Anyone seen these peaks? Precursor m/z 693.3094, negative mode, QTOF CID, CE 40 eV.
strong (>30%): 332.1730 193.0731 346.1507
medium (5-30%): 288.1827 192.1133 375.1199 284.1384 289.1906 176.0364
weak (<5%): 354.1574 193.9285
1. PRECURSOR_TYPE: [2M-H]-
2. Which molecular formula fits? C14H20F3N5O2
3. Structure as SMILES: O=C(NCc1nnc(C2CCCO2)[nH]1)N1CCCC(C(F)(F)F)C1
4. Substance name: N-{[5-(oxolan-2-yl)-4H-1,2,4-triazol-3-yl]methyl}-3-(trifluoromethyl)piperidine-1-carboxamide
